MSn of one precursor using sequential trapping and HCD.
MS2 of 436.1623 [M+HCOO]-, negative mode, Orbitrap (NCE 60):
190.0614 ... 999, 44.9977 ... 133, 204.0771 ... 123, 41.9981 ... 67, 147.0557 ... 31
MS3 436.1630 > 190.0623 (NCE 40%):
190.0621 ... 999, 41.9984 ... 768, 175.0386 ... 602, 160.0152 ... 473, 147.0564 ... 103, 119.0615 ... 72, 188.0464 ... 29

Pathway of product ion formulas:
C22H22N5O5- -(C13H14N2O3)-> C9H8N3O2-
1. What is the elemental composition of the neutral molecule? C21H21N5O3
2. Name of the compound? N-[2-(1H-INDOL-3-YL)ETHYL]-1,3,7-TRIMETHYL-2,4-DIOXO-1H,2H,3H,4H-PYRIDO[2,3-D]PYRIMIDINE-5-CARBOXAMIDE
3. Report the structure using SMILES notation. [nH]1cc(CCNC(=O)c2cc(C)nc3c2c(=O)n(C)c(=O)n3C)c2ccccc12
